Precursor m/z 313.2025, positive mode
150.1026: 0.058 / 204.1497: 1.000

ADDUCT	[M+H]+
NEUTRAL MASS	312.1950
FORMULA	C18H24N4O
SMILES	CCc1cnc(N2CCCC(COc3ccnc(C)c3)C2)nc1
INSTRUMENT	Orbitrap ID-X
COLLISION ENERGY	NCE 20
